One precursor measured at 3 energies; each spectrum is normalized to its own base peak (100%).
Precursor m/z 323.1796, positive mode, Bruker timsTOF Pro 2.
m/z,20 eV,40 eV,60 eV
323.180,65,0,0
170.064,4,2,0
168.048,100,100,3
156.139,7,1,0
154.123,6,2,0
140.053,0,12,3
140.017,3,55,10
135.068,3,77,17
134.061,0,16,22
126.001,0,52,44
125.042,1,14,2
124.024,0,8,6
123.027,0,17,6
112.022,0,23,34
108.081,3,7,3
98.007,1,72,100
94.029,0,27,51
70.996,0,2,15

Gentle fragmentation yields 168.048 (C8H10NOS+) as the main ion, while stronger fragmentation makes 98.007 (C4H4NS+) the main ion.
{"adduct": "[M+H]+", "formula": "C17H26N2O2S", "name": "2-ethoxy-6-{[2-(oxolan-2-yl)-1,3-thiazol-5-yl]methyl}-6-azaspiro[3.4]octane", "smiles": "CCOC1CC2(CCN(Cc3cnc(C4CCCO4)s3)C2)C1"}
